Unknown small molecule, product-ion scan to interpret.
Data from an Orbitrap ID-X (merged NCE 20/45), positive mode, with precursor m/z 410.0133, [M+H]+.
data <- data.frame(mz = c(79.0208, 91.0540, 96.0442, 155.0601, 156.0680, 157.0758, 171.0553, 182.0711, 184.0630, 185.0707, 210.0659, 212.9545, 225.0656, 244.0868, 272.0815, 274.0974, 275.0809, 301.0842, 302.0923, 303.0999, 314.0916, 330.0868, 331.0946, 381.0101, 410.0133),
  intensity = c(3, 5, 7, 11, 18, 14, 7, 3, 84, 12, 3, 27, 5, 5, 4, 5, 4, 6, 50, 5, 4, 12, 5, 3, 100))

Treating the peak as [M+H]+ leaves a neutral of 410.0133 - 1.0073 = 409.0060 Da.
Elemental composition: C19H12BrN3O3, -0.4 ppm, RDBE 15.
Assign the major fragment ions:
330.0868 C19H12N3O3+, loss of hydrogen bromide (BrH)
302.0923 C18H12N3O2+, loss of CHBrO
185.0707 C11H9N2O+, loss of C8H4BrNO2
184.0630 C11H8N2O+, loss of C8H5BrNO2
157.0758 C10H9N2+, loss of C9H4BrNO3
156.0680 C10H8N2+, loss of C9H5BrNO3
155.0601 C10H7N2+, loss of C9H6BrNO3
Fragmentation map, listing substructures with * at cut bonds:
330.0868 *c1cc2c(cc1C=Nc1c(-c3ccco3)nc3ccccn13)OCO2
185.0707 *c1c(-c2ccco2)nc2ccccn12
184.0630 *c1c(-c2ccco2)nc2ccccn12
Here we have N-[(6-bromo-1,3-benzodioxol-5-yl)methylene]-N-[2-(2-furyl)imidazo[1,2-a]pyridin-3-yl]amine, C19H12BrN3O3, whose SMILES is Brc1cc2c(cc1C=Nc1c(-c3ccco3)nc3ccccn13)OCO2.
